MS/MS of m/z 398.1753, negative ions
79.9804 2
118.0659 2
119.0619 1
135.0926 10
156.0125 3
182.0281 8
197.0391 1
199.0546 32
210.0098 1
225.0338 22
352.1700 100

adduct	[M+HCOO]-
candidate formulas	C17H27N3O3S (-0.6 ppm), C20H23F4N (+1.2 ppm), C10H21F6N7 (+2.4 ppm), C15H24FN7S (-7.6 ppm), C12H24F5N3O3 (+9.4 ppm); 43 CHNOPSFCl formulas within 10 ppm
formula	C17H27N3O3S
fragments	352.1700 C17H26N3O3S-, 225.0338 C9H9N2O3S-, 199.0546 C8H11N2O2S-, 182.0281 C8H8NO2S-, 135.0926 C8H11N2-
smiles	CC(NC(=O)NC1CCCCCCC1)c1cccc(S(N)(=O)=O)c1
name	1-cyclooctyl-3-[1-(3-sulfamoylphenyl)ethyl]urea
instrument	Bruker timsTOF Pro 2
collision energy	stepped 20/40/60 eV
ccs	196.4
